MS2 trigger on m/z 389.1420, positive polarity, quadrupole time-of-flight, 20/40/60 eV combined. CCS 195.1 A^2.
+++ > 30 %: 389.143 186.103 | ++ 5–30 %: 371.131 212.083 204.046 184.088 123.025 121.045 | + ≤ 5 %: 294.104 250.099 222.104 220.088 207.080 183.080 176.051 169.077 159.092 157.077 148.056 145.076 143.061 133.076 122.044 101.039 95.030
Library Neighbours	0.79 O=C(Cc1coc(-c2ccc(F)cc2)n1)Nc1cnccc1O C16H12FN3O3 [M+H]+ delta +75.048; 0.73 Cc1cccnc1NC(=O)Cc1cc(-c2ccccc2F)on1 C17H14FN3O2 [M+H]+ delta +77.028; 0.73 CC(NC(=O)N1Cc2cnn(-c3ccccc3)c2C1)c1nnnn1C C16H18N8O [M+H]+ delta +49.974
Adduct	[M+H]+
Neutral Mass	388.1336
Formula	C22H17FN4O2
Fragments	371.131 C22H16FN4O+; 204.046 C11H7FNO2+
Smiles	O=C(Cc1coc(-c2ccc(F)cc2)n1)Nc1ccccc1Nc1ccncc1
